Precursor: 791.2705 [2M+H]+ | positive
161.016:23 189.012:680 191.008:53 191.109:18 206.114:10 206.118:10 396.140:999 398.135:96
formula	C21H21N3O3S
groups	amide; methoxy; benzene ring; pyridine; pyrrolidine; thiazole
smiles	COc1cc(OC)cc(C2CCN(C(=O)c3cnc(-c4ccccn4)s3)C2)c1
instrument	Bruker timsTOF Pro 2
collision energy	60 eV
ccs	272.6
